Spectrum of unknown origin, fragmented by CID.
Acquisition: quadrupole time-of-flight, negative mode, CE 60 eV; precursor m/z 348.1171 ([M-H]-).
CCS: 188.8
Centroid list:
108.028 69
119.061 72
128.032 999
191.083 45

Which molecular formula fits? C17H17F2N3O3
Molecular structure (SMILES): C(=O)(COC)Nc1cccc(NCC(=O)Nc2ccc(F)c(F)c2)c1
